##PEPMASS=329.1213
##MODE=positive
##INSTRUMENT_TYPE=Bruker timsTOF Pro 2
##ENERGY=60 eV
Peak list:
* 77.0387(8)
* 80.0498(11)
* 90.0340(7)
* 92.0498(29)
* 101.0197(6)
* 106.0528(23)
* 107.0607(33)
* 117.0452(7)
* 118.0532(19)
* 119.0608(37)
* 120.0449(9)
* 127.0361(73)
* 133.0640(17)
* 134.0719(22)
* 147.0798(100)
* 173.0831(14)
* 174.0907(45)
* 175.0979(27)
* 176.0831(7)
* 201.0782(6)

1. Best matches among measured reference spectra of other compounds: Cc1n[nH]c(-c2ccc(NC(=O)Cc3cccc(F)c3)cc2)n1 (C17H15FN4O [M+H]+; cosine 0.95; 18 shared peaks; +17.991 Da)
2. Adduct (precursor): [M+H]+
3. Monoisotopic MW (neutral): 328.1136
4. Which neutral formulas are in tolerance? C11H22ClFN4O2S (+1.3 ppm), C17H14F2N4O (+1.4 ppm), C10H22FN4O3PS (+1.8 ppm), C10H20N2O10 (+6.8 ppm); 63 CHNOPSFCl formulas within 10 ppm
5. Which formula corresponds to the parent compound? C17H14F2N4O
6. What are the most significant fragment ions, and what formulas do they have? 175.0979 C9H11N4+; 127.0361 C7H5F2+; 120.0449 C7H6NO+; 92.0498 C6H6N+; 77.0387 C6H5+
7. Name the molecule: 2-(3,4-difluorophenyl)-N-[4-(3-methyl-1H-1,2,4-triazol-5-yl)phenyl]acetamide
8. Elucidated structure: Cc1n[nH]c(-c2ccc(NC(=O)Cc3ccc(F)c(F)c3)cc2)n1
